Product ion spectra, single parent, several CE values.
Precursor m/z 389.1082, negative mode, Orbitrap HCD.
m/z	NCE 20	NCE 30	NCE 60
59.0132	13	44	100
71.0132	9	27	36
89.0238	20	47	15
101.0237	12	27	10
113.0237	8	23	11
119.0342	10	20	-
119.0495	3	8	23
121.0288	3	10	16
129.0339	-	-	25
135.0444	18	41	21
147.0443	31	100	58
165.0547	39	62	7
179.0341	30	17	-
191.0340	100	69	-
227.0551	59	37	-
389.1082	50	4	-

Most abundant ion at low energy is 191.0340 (C10H7O4-); at high energy it is 59.0132 (C2H3O2-).
What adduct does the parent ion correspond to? [M-H]-
Identify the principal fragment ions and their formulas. 227.0551 C10H11O6-, 191.0340 C10H7O4-, 179.0341 C9H7O4-, 165.0547 C9H9O3-, 147.0443 C9H7O2-, 135.0444 C8H7O2-, 129.0339 C9H5O-, 121.0288 C7H5O2-
Formula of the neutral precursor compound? C16H22O11
Assign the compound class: Lipids and lipid-like molecules / Prenol lipids
Structure, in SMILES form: O=C(O)C1=COC(OC2OC(CO)C(O)C(O)C2O)C2C1C=CC2(O)CO
What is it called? Monotropein
What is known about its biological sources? Pyrola elliptica, Galium mollugo and others
